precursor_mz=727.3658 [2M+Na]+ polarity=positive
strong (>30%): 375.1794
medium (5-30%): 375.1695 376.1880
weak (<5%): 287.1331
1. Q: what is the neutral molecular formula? C20H24N4O2
2. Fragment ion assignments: 375.1794 C20H24N4NaO2+
3. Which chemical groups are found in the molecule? amide; pyridine; pyrrolidine
4. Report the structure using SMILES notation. Cc1ccncc1C(=O)NCCC1CCN(C(=O)c2cnccc2C)C1
5. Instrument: Bruker timsTOF Pro 2
6. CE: stepped 20/40/60 eV
7. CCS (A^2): 259.4
